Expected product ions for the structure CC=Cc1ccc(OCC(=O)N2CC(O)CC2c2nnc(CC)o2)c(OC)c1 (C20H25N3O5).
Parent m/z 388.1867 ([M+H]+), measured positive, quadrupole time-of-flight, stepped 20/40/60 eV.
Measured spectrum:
* mz:388.1878 ab:62.4
* mz:290.1399 ab:12.5
* mz:275.1396 ab:10.8
* mz:262.1448 ab:7.8
* mz:224.1041 ab:27.4
* mz:177.0916 ab:34.3
* mz:164.0838 ab:9.3
* mz:162.0685 ab:100.0
* mz:132.0574 ab:9.1
* mz:131.0495 ab:7.5
* mz:104.0624 ab:8.5
* mz:86.0605 ab:12.4
